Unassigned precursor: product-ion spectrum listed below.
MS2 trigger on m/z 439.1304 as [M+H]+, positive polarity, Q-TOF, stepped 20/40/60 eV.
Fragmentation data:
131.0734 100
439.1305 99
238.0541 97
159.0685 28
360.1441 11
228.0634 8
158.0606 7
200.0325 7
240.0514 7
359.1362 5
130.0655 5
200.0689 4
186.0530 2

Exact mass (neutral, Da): 438.1225
State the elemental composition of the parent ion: C21H22F3N2O3S+
For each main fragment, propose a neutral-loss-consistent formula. 359.1362 C20H18F3N2O+, 238.0541 C11H12NO3S+, 228.0634 C11H9F3NO+, 200.0689 C10H9F3N+, 200.0325 C9H5F3NO+, 158.0606 C10H8NO+, 131.0734 C9H9N+, 130.0655 C9H8N+
Which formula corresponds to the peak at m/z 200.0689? C10H9F3N+
Seeing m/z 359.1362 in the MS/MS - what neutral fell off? CH4O2S
What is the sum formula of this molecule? C21H21F3N2O3S
What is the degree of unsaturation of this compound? 11
Functional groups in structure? amide; aniline nitrogen; sulfonamide; benzene ring; trifluoromethyl
Structure, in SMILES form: CS(=O)(=O)N1CCCc2cc(C(=O)N3CCCc4cc(C(F)(F)F)ccc43)ccc21
